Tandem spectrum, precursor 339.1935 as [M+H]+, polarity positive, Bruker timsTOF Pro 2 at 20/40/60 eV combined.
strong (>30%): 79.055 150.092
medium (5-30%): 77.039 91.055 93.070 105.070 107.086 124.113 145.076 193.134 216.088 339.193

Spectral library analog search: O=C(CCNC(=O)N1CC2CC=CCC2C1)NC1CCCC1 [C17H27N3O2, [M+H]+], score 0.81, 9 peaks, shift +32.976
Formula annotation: C18H22N6O
Structurally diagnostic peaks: 77.039 = phenyl
Which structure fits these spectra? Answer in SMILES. CC(NC(=O)N1CC2CC=CCC2C1)c1nnnn1-c1ccccc1
